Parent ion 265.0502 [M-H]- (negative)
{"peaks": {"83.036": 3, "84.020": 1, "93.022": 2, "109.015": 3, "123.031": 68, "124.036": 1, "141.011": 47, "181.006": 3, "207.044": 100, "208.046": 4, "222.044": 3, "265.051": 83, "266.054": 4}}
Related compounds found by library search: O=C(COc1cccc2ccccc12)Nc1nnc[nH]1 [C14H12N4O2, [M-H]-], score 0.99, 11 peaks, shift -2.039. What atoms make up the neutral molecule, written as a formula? C11H11ClN4O2. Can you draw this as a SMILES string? Cc1cc(OCC(=O)Nc2nnc[nH]2)ccc1Cl. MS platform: Bruker timsTOF Pro 2. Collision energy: 20 eV.
